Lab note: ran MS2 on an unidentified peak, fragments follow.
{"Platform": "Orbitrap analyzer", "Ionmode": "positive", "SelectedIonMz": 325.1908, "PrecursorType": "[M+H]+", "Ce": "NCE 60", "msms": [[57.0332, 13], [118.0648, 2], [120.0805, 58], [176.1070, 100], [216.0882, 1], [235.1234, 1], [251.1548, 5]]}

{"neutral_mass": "324.1838", "precursor_ion": "C20H25N2O2+", "fragments": "176.1070 C11H14NO+, 120.0805 C8H10N+, 57.0332 C3H5O+", "formula": "C20H24N2O2", "rdbe": "10", "groups": "amide; benzene ring", "smiles": "CCC(=O)N(CCN(C(=O)CC)c1ccccc1)c1ccccc1", "name": "N-phenyl-N-[2-(propionylanilino)ethyl]propanamide"}
